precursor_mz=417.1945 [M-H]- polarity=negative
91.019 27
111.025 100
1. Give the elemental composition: C21H27FN4O4
2. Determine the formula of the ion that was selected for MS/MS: C21H26FN4O4-
3. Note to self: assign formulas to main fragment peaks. 111.025 C6H4FO-, 91.019 C6H3O-
4. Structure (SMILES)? COCCN1C(=O)CC(CNC(=O)c2c(O)cccc2F)C1c1cnn(C(C)C)c1
5. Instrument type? Bruker timsTOF Pro 2
6. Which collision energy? 60 eV
7. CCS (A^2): 196.4
